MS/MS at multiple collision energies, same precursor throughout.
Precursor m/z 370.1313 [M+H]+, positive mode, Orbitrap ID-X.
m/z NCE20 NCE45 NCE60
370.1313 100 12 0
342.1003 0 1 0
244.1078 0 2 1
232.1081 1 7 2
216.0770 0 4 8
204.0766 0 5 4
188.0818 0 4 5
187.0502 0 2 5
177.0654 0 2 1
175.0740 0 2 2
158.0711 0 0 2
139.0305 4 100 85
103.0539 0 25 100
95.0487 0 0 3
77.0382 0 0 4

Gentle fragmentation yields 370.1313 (C20H21ClN3O2+) as the main ion, while stronger fragmentation makes 103.0539 (C8H7+) the main ion.
fragments	139.0305 C8H8Cl+, 103.0539 C8H7+
formula	C20H20ClN3O2
smiles	CCOc1ccccc1-n1ccnc(NCCc2ccc(Cl)cc2)c1=O
